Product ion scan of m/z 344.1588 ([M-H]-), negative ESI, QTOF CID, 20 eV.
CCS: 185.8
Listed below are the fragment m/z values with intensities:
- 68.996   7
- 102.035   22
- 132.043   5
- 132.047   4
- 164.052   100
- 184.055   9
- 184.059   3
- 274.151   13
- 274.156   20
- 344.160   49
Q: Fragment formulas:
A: 274.156 C15H20N3O2-; 164.052 C9H7FNO-; 68.996 CF3-
Q: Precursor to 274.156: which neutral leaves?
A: CHF3
Q: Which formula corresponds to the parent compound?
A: C16H22F3N3O2
Q: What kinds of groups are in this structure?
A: methoxy; tertiary amine; urea; benzene ring; piperidine; trifluoromethyl
Q: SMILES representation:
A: COc1ccc(C(NC(=O)NC2CCN(C)CC2)C(F)(F)F)cc1
